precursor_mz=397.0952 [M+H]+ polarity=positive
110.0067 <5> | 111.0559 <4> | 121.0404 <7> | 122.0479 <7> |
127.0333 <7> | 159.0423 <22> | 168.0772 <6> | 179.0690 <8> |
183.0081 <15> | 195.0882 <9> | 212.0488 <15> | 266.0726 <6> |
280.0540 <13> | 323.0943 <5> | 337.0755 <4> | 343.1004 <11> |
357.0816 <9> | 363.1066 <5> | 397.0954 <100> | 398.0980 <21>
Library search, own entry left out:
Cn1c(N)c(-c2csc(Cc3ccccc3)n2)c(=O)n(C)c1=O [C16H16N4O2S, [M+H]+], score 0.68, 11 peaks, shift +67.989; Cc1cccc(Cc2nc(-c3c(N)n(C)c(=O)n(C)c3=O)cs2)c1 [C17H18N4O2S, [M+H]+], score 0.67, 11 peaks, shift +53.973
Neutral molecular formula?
C17H15F3N4O2S
Structure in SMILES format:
Cn1c(N)c(-c2csc(Cc3cccc(C(F)(F)F)c3)n2)c(=O)n(C)c1=O
Which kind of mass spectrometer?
Bruker timsTOF Pro 2
Energy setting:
stepped 20/40/60 eV
Collision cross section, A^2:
187.2
